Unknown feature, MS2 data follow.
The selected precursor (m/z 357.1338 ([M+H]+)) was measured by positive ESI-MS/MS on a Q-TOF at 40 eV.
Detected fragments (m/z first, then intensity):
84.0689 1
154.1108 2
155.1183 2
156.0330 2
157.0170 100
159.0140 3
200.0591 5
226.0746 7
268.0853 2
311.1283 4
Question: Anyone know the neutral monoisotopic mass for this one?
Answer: 356.1251
Question: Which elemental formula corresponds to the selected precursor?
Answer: C15H22ClN4O4+
Question: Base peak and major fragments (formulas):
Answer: 226.0746 C10H13ClN3O+; 200.0591 C8H11ClN3O+; 157.0170 C6H6ClN2O+
Question: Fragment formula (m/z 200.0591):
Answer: C8H11ClN3O+
Question: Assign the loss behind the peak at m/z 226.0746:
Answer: C5H9NO3
Question: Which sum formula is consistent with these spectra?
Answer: C15H21ClN4O4
Question: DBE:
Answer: 7
Question: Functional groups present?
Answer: carboxylic acid; amide; tertiary amine; piperazine; pyrazole; aryl chloride
Question: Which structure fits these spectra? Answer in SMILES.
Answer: Cc1c(Cl)c(C(=O)N2CCN(C3(C(=O)O)CCOC3)CC2)nn1C
